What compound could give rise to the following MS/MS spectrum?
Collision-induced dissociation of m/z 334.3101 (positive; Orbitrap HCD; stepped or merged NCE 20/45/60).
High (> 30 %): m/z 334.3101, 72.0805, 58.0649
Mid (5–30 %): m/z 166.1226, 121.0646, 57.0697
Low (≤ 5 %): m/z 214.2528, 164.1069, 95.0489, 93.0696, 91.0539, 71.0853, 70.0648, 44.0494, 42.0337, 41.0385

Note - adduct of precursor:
[M]+
What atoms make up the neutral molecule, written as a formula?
C22H40NO+
Structural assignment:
CCCCCCCCCCCC[N+](C)(C)CCOc1ccccc1
Assigned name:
Domiphen
